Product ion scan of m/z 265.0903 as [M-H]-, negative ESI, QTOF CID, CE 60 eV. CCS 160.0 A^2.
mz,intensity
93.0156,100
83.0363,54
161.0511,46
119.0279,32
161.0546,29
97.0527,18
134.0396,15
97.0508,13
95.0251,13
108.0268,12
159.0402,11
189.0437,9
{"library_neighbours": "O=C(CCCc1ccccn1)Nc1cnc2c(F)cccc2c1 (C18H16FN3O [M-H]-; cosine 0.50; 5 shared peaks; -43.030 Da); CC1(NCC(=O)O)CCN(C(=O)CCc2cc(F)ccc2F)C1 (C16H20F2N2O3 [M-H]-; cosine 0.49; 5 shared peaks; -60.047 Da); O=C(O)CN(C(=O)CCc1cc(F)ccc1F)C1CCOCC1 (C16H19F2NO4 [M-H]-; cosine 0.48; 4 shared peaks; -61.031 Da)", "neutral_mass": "266.0979", "formula": "C12H12F2N4O", "fragments": "134.0396 C8H5FN-, 97.0508 C3H5N4-, 83.0363 C2H3N4-", "smiles": "Cn1cnnc1NC(=O)CCc1cc(F)ccc1F"}
